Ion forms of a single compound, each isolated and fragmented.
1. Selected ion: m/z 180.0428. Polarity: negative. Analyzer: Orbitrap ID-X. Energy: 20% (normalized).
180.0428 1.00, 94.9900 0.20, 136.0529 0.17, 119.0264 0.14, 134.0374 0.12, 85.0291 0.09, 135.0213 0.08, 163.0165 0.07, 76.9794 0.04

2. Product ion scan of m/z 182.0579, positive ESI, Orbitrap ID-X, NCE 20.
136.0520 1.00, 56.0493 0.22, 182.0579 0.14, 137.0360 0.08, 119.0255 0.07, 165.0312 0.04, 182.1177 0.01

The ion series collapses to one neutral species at 181.0501 from 180.0428 as [M-H]-, 181.0506 from 182.0579 as [M+H]+.
formula	C5H12NO4P
fragments	from the [M-H]- precursor, 136.0529 C4H11NO2P-; 135.0213 C4H8O3P-; 134.0374 C4H9NO2P-; 119.0264 C4H8O2P-; 85.0291 C4H5O2-
np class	Amino acids and Peptides; Small peptides
smiles	CP(=O)(O)CCC(N)C(=O)O
name	Phosphinothricin
main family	Streptomycetaceae
